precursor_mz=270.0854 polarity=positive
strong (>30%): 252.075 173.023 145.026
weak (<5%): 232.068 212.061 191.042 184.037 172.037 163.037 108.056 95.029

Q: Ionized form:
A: [M+H]+
Q: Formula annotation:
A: C12H10F3N3O
Q: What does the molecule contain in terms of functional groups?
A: amide; benzene ring; pyrazole; trifluoromethyl
Q: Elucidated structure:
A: Cn1ccc(NC(=O)c2cccc(C(F)(F)F)c2)n1
Q: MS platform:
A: Bruker timsTOF Pro 2
Q: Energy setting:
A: 40 eV
Q: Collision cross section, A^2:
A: 159.6
